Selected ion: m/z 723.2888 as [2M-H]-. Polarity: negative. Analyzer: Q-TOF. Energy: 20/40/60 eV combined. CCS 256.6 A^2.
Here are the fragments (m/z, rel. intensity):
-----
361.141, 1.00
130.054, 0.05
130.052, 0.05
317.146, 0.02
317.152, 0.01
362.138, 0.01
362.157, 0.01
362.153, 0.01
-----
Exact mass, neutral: 362.1478
Molecular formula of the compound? C18H22N2O6
Major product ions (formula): 361.141 C18H21N2O6-; 130.052 C5H8NO3-
RDB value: 9
Moieties: carboxylic acid, amide, lactam, methoxy, benzene ring, morpholine
Which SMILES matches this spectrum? COc1ccc(CN2CC(C(=O)N3CCOC(C(=O)O)C3)CC2=O)cc1
